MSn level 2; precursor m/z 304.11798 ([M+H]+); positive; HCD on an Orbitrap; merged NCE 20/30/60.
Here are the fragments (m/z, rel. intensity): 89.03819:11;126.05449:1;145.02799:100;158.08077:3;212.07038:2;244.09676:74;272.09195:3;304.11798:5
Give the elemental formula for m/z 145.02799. C9H5O2+
The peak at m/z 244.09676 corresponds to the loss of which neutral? C2H4O2
Neutral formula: C16H17NO5
Functional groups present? ester, amide, methoxy, benzene ring, pyrrolidine, furan
Output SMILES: COC(=O)C1CC(OC)CN1C(=O)c1cc2ccccc2o1
